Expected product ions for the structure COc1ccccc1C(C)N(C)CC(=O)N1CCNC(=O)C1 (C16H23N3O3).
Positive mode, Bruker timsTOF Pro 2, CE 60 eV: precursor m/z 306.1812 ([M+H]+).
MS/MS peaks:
105.0708/100
103.0551/62
77.0396/55
79.0554/49
135.0816/28
120.0578/13
91.0553/9
119.0499/2
CCS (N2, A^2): 171.8
